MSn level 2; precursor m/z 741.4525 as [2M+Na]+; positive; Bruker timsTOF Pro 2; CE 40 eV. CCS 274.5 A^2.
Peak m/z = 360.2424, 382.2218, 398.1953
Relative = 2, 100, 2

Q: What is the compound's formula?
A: C19H29N5O2
Q: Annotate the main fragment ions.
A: 382.2218 C19H29N5NaO2+
